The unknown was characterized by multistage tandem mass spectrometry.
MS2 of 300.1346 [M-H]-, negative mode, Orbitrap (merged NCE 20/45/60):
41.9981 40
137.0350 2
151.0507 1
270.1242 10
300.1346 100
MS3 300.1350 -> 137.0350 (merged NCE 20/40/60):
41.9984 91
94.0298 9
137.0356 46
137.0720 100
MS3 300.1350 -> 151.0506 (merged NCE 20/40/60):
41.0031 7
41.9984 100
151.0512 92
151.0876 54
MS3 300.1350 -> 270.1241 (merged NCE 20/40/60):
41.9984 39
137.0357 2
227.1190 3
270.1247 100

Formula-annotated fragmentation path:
C16H18N3O3- -(C10H13NO)-> C6H5N2O2-
C16H18N3O3- -(C9H11NO)-> C7H7N2O2-
C16H18N3O3- -(CH2O)-> C15H16N3O2-
Which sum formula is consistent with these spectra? C16H19N3O3. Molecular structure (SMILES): O=c1cc(C2CCN(CC(O)c3ccccc3)C2)[nH]c(=O)[nH]1.
